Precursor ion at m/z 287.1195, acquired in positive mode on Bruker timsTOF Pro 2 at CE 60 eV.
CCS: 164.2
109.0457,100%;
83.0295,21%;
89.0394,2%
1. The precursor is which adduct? [M+H]+
2. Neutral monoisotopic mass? 286.1118
3. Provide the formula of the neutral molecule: C16H15FN2O2
4. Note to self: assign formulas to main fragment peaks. 109.0457 C7H6F+
5. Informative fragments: 109.0457 = fluorobenzyl
6. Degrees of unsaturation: 10
7. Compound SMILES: C(Oc1ncccc1C(=O)NC1CC1)c1ccccc1F
